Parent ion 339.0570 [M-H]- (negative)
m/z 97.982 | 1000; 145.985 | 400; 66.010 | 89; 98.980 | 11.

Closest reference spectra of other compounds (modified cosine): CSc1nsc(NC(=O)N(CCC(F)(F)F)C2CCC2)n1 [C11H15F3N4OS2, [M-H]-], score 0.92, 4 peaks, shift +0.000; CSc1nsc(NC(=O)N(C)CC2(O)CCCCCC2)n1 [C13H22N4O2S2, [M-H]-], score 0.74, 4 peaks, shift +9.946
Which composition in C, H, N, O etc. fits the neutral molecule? C11H15F3N4OS2
Key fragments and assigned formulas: 145.985 C3H4N3S2-, 97.982 C2N3S-
Report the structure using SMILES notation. C1CC(NC(=O)Nc2nc(SC)ns2)CC(C(F)(F)F)C1
Compound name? 3-[3-(methylsulfanyl)-1,2,4-thiadiazol-5-yl]-1-[3-(trifluoromethyl)cyclohexyl]urea
Instrument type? Bruker timsTOF Pro 2
Which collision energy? 40 eV
Collision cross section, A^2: 184.3
